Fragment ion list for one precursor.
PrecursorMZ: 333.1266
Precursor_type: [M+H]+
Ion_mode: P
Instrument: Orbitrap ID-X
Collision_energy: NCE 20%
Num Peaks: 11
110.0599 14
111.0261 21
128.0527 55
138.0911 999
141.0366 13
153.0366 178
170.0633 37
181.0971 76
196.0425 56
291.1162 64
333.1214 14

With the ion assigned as [M+H]+, the free molecule has mass 333.1266 - 1.0073 = 332.1193.
Even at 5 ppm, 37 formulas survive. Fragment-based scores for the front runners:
C17H20N2O3S -0.4 ppm, 100%
C12H21ClN6OS +2.2 ppm, 100%
C11H21N6O2PS +2.7 ppm, 100%
C14H21FN2O4S -3.9 ppm, 100%
Result: C17H20N2O3S (-0.4 ppm, RDBE 9). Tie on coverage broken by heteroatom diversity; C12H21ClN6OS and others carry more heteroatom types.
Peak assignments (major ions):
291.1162 C15H19N2O2S+, loss of C2H2O
196.0425 C9H10NO2S+, loss of C8H11NO
181.0971 C9H13N2O2+, loss of C8H8OS
170.0633 C8H12NOS+, loss of C9H9NO2
153.0366 C8H9OS+, loss of C9H12N2O2
138.0911 C8H12NO+, loss of C9H9NO2S
128.0527 C6H10NS+, loss of C11H11NO3
Interpreted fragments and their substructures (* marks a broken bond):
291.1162 *c1ccc(CCNC(=O)Nc2ccc(OCC)cc2)s1
196.0425 *C(=O)NCCc1ccc(C(C)=O)s1
181.0971 *NC(=O)Nc1ccc(OCC)cc1
170.0633 *NCCc1ccc(C(C)=O)s1
Assigned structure CCOc1ccc(NC(=O)NCCc2ccc(C(C)=O)s2)cc1; molecular formula C17H20N2O3S.
